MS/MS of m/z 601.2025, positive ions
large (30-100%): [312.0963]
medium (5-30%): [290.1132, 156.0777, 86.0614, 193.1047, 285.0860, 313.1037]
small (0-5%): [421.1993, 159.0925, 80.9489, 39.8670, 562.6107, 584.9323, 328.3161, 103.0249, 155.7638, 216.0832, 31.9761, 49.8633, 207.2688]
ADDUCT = [2M+Na]+
FORMULA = C14H15N3O4
FRAGMENTS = 312.0963 C14H15N3NaO4+; 156.0777 C9H11NNa+; 86.0614 C4H8NO+
SMILES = O=C(Cc1cccc(O)c1)N1CCOCC1c1ncon1
INSTRUMENT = Bruker timsTOF Pro 2
COLLISION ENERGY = 60 eV
CCS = 227.5
